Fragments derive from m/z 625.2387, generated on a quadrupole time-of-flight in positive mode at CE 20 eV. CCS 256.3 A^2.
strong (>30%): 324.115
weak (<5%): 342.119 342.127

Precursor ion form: [2M+Na]+. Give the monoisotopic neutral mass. 301.1249. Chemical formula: C16H19N3OS.
